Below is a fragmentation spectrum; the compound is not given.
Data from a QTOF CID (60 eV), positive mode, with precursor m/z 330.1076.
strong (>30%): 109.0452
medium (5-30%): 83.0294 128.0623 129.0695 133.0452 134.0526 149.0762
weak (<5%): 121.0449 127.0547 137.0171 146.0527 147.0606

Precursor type [M+H]+; M(neutral) = 330.1076 - 1.0073 = 329.1003 Da.
Accurate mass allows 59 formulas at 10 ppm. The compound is C17H16FN3OS (+1.6 ppm, 11 rings plus double bonds).
Working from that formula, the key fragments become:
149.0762 C10H10F+, loss of C7H7N3OS
134.0526 C9H7F+, loss of C8H10N3OS
133.0452 C9H6F+, loss of C8H11N3OS
129.0695 C10H9+, loss of C7H8FN3OS
109.0452 C7H6F+, loss of C10H11N3OS; fluorobenzyl
Suggested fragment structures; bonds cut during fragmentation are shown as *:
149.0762 *C(c1ccc(F)cc1)C1CC1
129.0695 *c1ccc(C(*)C2CC2)cc1
109.0452 *C(*)c1ccc(F)cc1
Formula C17H16FN3OS - structure O=C(Cc1cn2ccsc2n1)NC(c1ccc(F)cc1)C1CC1.
